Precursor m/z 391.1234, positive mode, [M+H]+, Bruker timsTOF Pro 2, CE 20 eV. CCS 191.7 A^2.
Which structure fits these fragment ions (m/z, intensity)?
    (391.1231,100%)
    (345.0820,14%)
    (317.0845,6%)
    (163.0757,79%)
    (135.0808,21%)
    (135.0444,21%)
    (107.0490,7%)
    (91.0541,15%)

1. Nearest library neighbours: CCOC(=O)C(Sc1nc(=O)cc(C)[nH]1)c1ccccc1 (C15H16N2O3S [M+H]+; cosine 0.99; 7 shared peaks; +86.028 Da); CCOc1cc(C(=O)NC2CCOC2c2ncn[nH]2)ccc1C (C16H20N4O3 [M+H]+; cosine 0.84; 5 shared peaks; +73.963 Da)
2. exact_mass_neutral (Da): 390.1150
3. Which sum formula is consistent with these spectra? C21H18N4O2S
4. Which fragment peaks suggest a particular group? 91.0541 = benzyl/tropylium
5. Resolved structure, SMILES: CCOC(=O)C(Sc1ncnc2c1cnn2-c1ccccc1)c1ccccc1
6. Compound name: ethyl 2-phenyl-2-({1-phenyl-1H-pyrazolo[3,4-d]pyrimidin-4-yl}sulfanyl)acetate
